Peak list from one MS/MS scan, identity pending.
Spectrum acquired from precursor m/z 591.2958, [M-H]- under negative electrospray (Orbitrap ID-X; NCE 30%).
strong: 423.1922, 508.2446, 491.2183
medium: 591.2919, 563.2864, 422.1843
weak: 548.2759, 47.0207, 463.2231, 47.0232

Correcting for [M-H]-, the parent compound comes out at 591.2958 + 1.0073 = 592.3031 Da.
Note: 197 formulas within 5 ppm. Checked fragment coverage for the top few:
C22H45N10O5PS -0.3 ppm, 79%
C19H44N8O13 +0.5 ppm, 92%
C32H36N10O2 +1.4 ppm, 98%
Fragments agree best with C32H36N10O2, which has 20 rings plus double bonds and a +1.4 ppm error.
Interpretation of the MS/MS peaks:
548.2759 C32H34N7O2-, loss of HN3
508.2446 C29H30N7O2-, loss of C3H5N3
491.2183 C29H27N6O2-, loss of C3H8N4
423.1922 C25H23N6O-, loss of C7H12N4O
Give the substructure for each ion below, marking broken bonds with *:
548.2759 *CCCNC(=O)CCCOc1cccc(-c2nc3ccc(-c4nc5ccc(N6CCN(C)CC6)cc5[nH]4)cc3[nH]2)c1
508.2446 *NC(=O)CCCOc1cccc(-c2nc3ccc(-c4nc5ccc(N6CCN(C)CC6)cc5[nH]4)cc3[nH]2)c1
491.2183 *C(=O)CCCOc1cccc(-c2nc3ccc(-c4nc5ccc(N6CCN(C)CC6)cc5[nH]4)cc3[nH]2)c1
423.1922 *Oc1cccc(-c2nc3ccc(-c4nc5ccc(N6CCN(C)CC6)cc5[nH]4)cc3[nH]2)c1
On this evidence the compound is Targapremir-210 (C32H36N10O2), SMILES c1c(N2CCN(C)CC2)ccc2nc(-c3ccc4nc(-c5cccc(OCCCC(=O)NCCCN=[N+]=[N-])c5)[nH]c4c3)[nH]c12.
